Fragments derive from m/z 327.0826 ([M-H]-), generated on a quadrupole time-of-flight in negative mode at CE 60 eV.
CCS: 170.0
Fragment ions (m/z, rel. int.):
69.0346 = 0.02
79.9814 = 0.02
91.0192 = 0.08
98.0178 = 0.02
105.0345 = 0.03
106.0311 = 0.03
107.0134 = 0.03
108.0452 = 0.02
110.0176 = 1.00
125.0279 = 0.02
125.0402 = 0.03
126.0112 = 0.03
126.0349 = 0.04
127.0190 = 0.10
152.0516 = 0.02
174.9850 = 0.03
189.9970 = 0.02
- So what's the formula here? C14H17FN2O4S
- Structure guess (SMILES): Cc1noc(C)c1CC(C)NS(=O)(=O)c1cc(O)cc(F)c1
- What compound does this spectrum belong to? N-[1-(3,5-dimethyl-1,2-oxazol-4-yl)propan-2-yl]-3-fluoro-5-hydroxybenzene-1-sulfonamide
